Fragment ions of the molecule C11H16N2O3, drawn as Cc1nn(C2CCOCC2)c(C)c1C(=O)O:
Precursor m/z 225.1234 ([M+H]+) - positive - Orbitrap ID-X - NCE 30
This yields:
mz,intensity,formula
41.039,6,C3H5+
43.018,39,C2H3O+
55.054,15,C4H7+
57.033,4,C3H5O+
57.070,47,C4H9+
67.054,84,C5H7+
84.081,4,
85.065,30,C5H9O+
97.076,9,C5H9N2+
112.075,5,
123.055,12,C6H7N2O+
137.012,4,
141.066,86,C6H9N2O2+
153.066,100,C7H9N2O2+
225.124,44,C11H17N2O3+
